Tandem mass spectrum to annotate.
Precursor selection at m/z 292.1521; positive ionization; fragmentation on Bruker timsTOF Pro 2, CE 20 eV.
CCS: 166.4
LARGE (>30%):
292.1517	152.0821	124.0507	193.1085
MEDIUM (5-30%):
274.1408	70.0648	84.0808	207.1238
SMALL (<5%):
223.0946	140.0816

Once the [M+H]+ adduct is accounted for, M = 292.1521 - 1.0073 = 291.1448 Da.
10 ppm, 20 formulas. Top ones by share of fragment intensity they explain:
C14H20F3NO2 +0.7 ppm, 100%
C12H17N7O2 +1.5 ppm, 100%
C16H21NO4 -7.7 ppm, 100%
C13H26NO2PS +9.1 ppm, 98%
C12H19F6N +9.1 ppm, 88%
No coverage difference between C12H17N7O2 and C16H21NO4 was observed; formula = C12H17N7O2 (+1.5 ppm, RDBE 8).
The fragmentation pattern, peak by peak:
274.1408 C12H16N7O+, loss of water (H2O)
207.1238 C10H15N4O+, loss of C2H3N3O
193.1085 C9H13N4O+, loss of C3H5N3O
152.0821 C7H10N3O+, loss of C5H8N4O
124.0507 C5H6N3O+, loss of C7H12N4O
84.0808 C5H10N+, loss of C7H8N6O2; tetrahydropyridinium (piperidine type)
70.0648 C4H8N+, loss of C8H10N6O2
Q: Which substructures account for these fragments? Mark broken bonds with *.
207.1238 *C1CCCCN1C(=O)c1cnn(CC)n1
152.0821 *CCCCC(*)c1nc(=O)[nH][nH]1
124.0507 *C(=O)c1cnn(CC)n1
84.0808 *C1CCCCN1*
Hence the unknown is CCn1ncc(C(=O)N2CCCCC2c2nc(=O)[nH][nH]2)n1, corresponding to C12H17N7O2.
Stereochemical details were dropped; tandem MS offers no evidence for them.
